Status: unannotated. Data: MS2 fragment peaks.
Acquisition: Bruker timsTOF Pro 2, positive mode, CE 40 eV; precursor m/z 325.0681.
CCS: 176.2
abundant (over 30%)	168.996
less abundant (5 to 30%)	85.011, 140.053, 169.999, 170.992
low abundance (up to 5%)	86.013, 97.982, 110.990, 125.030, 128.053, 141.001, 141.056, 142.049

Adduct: [M+H]+
Formula: C14H16N2O3S2
Smiles: CCc1nc(CCNC(=O)c2ccc(C(=O)OC)s2)cs1
Name: methyl 5-{[2-(2-ethyl-1,3-thiazol-4-yl)ethyl]carbamoyl}thiophene-2-carboxylate
